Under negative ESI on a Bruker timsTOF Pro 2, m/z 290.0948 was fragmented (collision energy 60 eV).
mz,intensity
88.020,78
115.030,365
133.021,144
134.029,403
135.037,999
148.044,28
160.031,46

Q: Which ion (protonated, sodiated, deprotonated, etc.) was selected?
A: [M-H]-
Q: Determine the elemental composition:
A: C14H14FN3O3
Q: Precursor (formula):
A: C14H13FN3O3-
Q: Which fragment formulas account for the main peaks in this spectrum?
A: 160.031 C8H3FN3-, 135.037 C7H4FN2-, 134.029 C7H3FN2-, 133.021 C7H2FN2-, 115.030 C7H3N2-
Q: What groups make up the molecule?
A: carboxylic acid; amide; benzene ring; piperidine; imidazole; aryl fluoride
Q: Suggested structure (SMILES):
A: O=C(O)C1CCCN(C(=O)c2cc(F)cc3[nH]cnc23)C1
